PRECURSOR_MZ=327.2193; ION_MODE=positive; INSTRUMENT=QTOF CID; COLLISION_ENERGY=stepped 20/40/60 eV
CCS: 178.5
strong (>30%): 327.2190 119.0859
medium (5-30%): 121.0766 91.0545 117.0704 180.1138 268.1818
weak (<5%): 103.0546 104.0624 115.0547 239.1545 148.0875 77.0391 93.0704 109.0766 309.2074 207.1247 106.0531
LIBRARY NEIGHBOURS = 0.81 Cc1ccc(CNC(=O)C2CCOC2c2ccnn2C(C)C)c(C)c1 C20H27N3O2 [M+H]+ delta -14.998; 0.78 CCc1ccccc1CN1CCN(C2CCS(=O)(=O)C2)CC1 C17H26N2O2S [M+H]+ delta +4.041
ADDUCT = [M+H]+
NEUTRAL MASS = 326.2107
FORMULA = C19H26N4O
FRAGMENTS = 121.0766 C7H9N2+, 119.0859 C9H11+, 91.0545 C7H7+
DIAGNOSTIC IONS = 91.0545 = benzyl/tropylium; 77.0391 = phenyl
SMILES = CCc1ccccc1CN1CC(NC(C)=O)C(c2nccn2C)C1
